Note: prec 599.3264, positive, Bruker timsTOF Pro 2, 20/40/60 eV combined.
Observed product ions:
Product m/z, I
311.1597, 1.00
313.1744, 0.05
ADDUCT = [2M+Na]+
FORMULA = C14H20N6O
